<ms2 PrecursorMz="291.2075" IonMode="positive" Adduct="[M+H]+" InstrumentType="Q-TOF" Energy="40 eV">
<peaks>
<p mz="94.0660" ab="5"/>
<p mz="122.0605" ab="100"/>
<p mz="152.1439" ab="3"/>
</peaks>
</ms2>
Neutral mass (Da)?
290.1994
What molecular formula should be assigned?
C17H26N2O2
Rings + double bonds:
6
Substructures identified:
amide; alcohol; pyrrolidine
Connectivity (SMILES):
Cc1ccc(C(=O)N2CCCC2C2CCCCC2O)n1C
